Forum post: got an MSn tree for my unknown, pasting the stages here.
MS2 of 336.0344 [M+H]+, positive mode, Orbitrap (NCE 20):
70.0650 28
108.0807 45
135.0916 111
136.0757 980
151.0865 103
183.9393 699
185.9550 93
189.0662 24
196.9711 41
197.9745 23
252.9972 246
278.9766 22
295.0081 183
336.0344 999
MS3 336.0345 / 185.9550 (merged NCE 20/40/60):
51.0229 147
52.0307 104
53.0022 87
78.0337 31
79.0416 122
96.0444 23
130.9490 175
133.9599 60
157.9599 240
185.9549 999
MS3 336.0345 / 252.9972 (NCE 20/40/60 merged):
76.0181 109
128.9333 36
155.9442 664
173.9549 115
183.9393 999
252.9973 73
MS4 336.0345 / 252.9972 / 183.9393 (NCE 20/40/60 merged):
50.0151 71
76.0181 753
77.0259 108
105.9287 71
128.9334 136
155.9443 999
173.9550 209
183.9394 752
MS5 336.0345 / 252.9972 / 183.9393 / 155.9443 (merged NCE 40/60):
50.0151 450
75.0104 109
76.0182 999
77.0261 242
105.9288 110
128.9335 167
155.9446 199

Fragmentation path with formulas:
C14H15BrN3O2+, minus C8H10N2O gives C6H5BrNO+
C14H15BrN3O2+, minus C4H5NO gives C10H10BrN2O+, minus C4H7N gives C6H3BrNO+, minus CO gives C5H3BrN+
Formula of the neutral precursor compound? C14H14BrN3O2. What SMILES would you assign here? Cc1cc(C2CCCN2C(=O)c2cncc(Br)c2)on1. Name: 3-bromo-5-[2-(3-methyl-1,2-oxazol-5-yl)pyrrolidine-1-carbonyl]pyridine.
